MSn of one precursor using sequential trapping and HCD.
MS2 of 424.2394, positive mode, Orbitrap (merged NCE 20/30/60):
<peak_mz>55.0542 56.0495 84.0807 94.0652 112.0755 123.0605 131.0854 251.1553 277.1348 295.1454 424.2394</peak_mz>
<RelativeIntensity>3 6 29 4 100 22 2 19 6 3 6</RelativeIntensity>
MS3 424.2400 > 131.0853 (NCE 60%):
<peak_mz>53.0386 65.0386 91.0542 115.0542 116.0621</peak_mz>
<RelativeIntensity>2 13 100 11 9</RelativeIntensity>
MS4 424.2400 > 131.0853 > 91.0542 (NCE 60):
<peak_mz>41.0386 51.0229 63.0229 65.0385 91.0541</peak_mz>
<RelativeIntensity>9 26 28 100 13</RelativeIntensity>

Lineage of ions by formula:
C25H31FN3O2+ -(C15H20FN3O2)-> C10H11+ -(C3H4)-> C7H7+
1. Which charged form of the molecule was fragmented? [M+H]+
2. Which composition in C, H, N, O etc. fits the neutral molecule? C25H30FN3O2
3. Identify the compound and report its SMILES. Cc1ccc(CNC(=O)C2CCN(C(=O)NC3CC(c4ccccc4)C3)CC2)cc1F
